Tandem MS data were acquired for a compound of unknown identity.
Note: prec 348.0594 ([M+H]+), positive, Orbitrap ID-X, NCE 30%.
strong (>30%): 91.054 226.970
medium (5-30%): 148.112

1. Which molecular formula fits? C17H18BrNO2
2. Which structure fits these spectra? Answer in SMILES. CN(CCOC(=O)c1cccc(Br)c1)Cc1ccccc1
